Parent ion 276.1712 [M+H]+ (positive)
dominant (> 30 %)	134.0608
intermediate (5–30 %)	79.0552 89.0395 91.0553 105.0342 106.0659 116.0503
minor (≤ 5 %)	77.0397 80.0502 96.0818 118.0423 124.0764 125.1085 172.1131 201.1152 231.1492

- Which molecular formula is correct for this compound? C15H21N3O2
- Main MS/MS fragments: 134.0608 C8H8NO+; 105.0342 C7H5O+; 89.0395 C7H5+
- Motif-indicating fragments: 105.0342 = benzoyl, 91.0553 = benzyl/tropylium, 77.0397 = phenyl
- Compound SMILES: NCc1ccc(C(=O)N2CCCC(CC(N)=O)C2)cc1
- MS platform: Bruker timsTOF Pro 2
- Energy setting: 40 eV
- Collision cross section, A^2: 165.5
